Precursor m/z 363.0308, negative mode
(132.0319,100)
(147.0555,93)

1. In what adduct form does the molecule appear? [M-H]-
2. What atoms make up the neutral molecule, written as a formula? C15H13ClN4O3S
3. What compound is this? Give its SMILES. COc1ccc(-n2nnnc2S(=O)(=O)Cc2ccc(Cl)cc2)cc1
4. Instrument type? Bruker timsTOF Pro 2
5. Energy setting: 20 eV
6. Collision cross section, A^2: 186.0
